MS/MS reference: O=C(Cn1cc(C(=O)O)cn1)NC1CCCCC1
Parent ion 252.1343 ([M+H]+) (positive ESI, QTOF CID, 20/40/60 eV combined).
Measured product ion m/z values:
High (>30%): 125.0350 [C5H5N2O2+] 170.0568 [C6H8N3O3+]. Mid (5-30%): 80.0128 [C4H2NO+] 83.0854 [C6H11+] 152.0457 [C6H6N3O2+] 153.0295 [C6H5N2O3+] 252.1350 [C12H18N3O3+]. Low (<5%): 113.0349 [C4H5N2O2+].
